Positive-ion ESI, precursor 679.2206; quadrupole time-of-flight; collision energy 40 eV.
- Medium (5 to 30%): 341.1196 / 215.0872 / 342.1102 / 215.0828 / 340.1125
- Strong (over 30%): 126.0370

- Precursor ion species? [2M+H]+
- Neutral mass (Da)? 339.1075
- Assigned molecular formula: C15H21N3O2S2
- Which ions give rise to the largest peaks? 126.0370 C6H8NS+
- Please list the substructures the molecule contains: aniline nitrogen, sulfonamide, benzene ring, thiazole
- Structure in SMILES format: Cc1ccc(S(=O)(=O)NC(C)(C)c2nccs2)cc1N(C)C
